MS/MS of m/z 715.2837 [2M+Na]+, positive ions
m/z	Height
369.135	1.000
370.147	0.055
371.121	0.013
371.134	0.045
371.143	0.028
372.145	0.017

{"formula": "C17H22N4O2S", "instrument": "Bruker timsTOF Pro 2", "collision_energy": "20 eV", "ccs": "254.1"}
